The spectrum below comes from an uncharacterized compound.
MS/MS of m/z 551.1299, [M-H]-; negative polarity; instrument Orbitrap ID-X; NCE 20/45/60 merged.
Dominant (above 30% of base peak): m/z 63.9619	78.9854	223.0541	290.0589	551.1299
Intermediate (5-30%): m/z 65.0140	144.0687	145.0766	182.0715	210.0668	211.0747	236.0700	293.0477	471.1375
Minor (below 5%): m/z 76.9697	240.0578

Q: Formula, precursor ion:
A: C26H21F2N6O4S-
Q: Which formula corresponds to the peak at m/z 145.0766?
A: C9H9N2-
Q: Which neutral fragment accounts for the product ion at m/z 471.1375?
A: CH4O2S
Q: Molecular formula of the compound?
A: C26H22F2N6O4S
Q: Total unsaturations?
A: 18
Q: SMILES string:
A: Cc1cc2cc(C(=O)c3cnn(-c4cnc(Oc5c(F)cccc5F)cc4C)c3N)[nH]c2cc1NS(C)(=O)=O
